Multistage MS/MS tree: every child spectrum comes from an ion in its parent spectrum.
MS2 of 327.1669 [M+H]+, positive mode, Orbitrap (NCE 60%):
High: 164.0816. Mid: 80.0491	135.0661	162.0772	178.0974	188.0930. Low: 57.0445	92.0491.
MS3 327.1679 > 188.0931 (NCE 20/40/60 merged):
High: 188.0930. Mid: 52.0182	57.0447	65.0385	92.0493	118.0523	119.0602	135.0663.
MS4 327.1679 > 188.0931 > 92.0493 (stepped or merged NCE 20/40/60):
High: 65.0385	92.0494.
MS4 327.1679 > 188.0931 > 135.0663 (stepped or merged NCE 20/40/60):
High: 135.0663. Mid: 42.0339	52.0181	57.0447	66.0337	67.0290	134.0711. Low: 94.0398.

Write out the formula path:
C15H19N8O+ -(C6H9N3O)-> C9H10N5+ -(C3H3N)-> C6H7N4+
formula	C15H18N8O
smiles	Cc1nnc2ccc(N3CC(N(C)c4nccn(C)c4=O)C3)nn12
